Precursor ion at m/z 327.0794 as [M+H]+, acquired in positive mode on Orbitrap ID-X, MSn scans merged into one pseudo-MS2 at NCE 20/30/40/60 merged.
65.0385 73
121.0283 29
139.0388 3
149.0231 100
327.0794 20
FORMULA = C17H14N2O3S
FRAGMENTS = 149.0231 C8H5O3+; 121.0283 C7H5O2+; 65.0385 C5H5+
GROUPS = amide; benzene ring; thiazole
SMILES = Cc1cc(C)c2nc(NC(=O)c3ccc4c(c3)OCO4)sc2c1
